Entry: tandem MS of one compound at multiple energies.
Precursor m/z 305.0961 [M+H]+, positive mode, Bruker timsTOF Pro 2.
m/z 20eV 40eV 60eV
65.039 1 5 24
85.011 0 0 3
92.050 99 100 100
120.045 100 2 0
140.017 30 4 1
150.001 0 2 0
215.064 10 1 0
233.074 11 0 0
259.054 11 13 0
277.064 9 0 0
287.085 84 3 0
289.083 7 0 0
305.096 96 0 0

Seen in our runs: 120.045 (C7H6NO+) tops the low-energy scan, 92.050 (C6H6N+) tops the high-energy scan.
Question: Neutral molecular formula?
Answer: C15H16N2O3S
Question: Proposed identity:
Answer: ethyl 3-methyl-5-(6-methylpyridine-2-amido)thiophene-2-carboxylate
Question: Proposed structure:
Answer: CCOC(=O)c1sc(NC(=O)c2cccc(C)n2)cc1C
